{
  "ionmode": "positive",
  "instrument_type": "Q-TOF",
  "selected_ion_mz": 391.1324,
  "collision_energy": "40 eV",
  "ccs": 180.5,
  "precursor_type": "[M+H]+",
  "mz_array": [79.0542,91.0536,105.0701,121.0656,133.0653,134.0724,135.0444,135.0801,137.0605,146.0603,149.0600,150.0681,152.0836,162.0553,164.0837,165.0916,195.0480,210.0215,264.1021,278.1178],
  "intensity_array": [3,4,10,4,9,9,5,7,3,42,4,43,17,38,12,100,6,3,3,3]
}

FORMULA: C19H22N2O5S
SMILES: COc1ccc(CCNS(=O)(=O)c2ccc3c(c2)CC(=O)N3C)cc1OC
NAME: N-[2-(3,4-dimethoxyphenyl)ethyl]-1-methyl-2-oxo-2,3-dihydro-1H-indole-5-sulfonamide
